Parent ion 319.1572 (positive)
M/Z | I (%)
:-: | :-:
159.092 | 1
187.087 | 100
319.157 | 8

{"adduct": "[M+H]+", "candidate_formulas": "C16H19FN4O2 (+2.3 ppm), C12H24F2O7 (+2.9 ppm), C8H24ClFN8S (-5.6 ppm), C13H23FN4O2S (-8.3 ppm); 38 CHNOPSFCl formulas within 10 ppm", "formula": "C16H19FN4O2", "smiles": "COc1ccccc1-n1nccc1CN1CC(F)CC1C(N)=O", "instrument": "Bruker timsTOF Pro 2", "collision_energy": "20 eV", "ccs": "167.4"}
